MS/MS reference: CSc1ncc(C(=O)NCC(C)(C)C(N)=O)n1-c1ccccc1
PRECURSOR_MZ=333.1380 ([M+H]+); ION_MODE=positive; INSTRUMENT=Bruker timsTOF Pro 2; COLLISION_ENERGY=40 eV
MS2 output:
m/z: 246.071; 231.047; 230.039; 217.044; 202.020; 191.065; 189.049; 175.033; 174.025; 144.045; 118.066; 116.050
RA: 100; 6; 3; 67; 23; 10; 7; 12; 3; 5; 2; 2
label: C12H12N3OS+; -; C11H8N3OS+; C11H9N2OS+; C10H6N2OS+; C10H11N2S+; C10H9N2S+; C9H7N2S+; C9H6N2S+; -; -; -
CCS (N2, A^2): 179.2
